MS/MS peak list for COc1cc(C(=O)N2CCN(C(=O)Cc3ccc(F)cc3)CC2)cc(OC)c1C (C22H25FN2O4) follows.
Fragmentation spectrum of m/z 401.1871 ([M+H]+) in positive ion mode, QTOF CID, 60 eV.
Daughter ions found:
(91.0547,1.00)
(109.0453,0.48)
(123.0811,0.47)
(136.0525,0.44)
(179.0708,0.36)
(151.0759,0.29)
(108.0576,0.23)
(77.0389,0.18)
